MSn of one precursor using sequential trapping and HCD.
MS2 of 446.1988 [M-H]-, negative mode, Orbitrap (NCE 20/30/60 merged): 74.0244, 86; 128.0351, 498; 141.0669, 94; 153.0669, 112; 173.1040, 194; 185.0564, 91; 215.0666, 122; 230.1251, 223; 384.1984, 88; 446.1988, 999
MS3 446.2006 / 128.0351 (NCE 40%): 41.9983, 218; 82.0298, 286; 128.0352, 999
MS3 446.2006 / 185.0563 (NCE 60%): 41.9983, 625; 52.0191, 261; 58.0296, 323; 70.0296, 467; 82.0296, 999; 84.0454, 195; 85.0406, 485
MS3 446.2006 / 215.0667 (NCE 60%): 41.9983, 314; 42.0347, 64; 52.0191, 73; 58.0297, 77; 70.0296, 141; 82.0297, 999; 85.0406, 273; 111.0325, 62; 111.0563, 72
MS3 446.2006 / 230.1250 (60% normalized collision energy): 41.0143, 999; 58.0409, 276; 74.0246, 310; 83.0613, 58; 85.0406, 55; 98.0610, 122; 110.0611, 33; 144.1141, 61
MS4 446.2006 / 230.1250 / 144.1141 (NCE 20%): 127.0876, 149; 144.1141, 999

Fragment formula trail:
C16H28N7O8-, minus C11H22N6O5 gives C5H6NO3-
C16H28N7O8-, minus C9H19N5O4 gives C7H9N2O4-
C16H28N7O8-, minus C8H17N5O3 gives C8H11N2O5-
What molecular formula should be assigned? C16H29N7O8
Molecule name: Arg-gly-glu-ser
Top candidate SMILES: O=C(O)CCC(NC(=O)CNC(=O)C(N)CCCN=C(N)N)C(=O)NC(CO)C(=O)O
